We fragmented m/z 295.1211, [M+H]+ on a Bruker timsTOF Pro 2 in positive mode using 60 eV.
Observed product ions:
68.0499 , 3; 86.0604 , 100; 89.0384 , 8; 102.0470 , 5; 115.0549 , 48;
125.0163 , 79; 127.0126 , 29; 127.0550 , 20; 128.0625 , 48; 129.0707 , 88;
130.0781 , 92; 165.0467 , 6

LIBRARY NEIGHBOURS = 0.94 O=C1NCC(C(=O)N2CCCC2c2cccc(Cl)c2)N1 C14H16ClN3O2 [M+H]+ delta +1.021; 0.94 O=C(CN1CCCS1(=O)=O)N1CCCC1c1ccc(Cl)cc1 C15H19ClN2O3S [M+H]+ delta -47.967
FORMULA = C15H19ClN2O2
FRAGMENTS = 130.0781 C10H10+, 129.0707 C10H9+, 128.0625 C10H8+, 127.0550 C10H7+, 125.0163 C7H6Cl+, 115.0549 C9H7+, 89.0384 C7H5+, 86.0604 C4H8NO+
SMILES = O=C(C1CNCCO1)N1CCCC1c1ccc(Cl)cc1
NAME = 2-[2-(4-chlorophenyl)pyrrolidine-1-carbonyl]morpholine
